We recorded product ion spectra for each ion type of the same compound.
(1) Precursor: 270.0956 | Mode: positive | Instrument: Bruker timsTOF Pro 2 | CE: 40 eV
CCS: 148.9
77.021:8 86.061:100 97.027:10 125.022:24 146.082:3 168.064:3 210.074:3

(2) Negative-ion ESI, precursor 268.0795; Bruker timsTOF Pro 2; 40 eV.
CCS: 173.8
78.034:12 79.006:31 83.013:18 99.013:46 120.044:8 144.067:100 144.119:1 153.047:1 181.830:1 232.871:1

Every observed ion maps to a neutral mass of 269.0883 from 270.0956 as [M+H]+; 269.0868 from 268.0795 as [M-H]-.
{"formula": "C10H14F3NO4", "fragments": "from the [M+H]+ precursor, 168.064 C6H9F3NO+; 125.022 C4H4F3O+; 97.027 C3H4F3+; 86.061 C4H8NO+; 77.021 C3H3F2+", "smiles": "O=C(O)CC1COCCN1C(=O)CCC(F)(F)F"}
